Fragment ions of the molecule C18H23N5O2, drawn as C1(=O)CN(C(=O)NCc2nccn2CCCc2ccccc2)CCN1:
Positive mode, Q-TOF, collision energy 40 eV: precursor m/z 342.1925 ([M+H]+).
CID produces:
Dominant: [91.054 [C7H7+], 199.124 [C13H15N2+], 242.129 [C14H16N3O+]]
Intermediate: [81.045 [C4H5N2+], 95.061 [C5H7N2+], 171.092]
Minor: [99.055 [C4H7N2O+], 124.051 [C5H6N3O+], 131.086, 169.076, 170.084, 187.123 [C12H15N2+]]
